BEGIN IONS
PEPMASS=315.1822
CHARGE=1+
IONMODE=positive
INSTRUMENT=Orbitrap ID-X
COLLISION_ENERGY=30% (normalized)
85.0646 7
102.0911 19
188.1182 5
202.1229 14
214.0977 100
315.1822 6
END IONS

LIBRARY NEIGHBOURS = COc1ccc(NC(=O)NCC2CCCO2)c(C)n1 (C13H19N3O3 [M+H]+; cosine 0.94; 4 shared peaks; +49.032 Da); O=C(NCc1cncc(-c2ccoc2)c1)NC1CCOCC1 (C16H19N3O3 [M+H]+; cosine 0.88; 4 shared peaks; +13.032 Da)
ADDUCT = [M+H]+
FORMULA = C17H22N4O2
SMILES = Cc1nn(-c2ccccc2)c(C)c1NC(=O)NCC1CCCO1
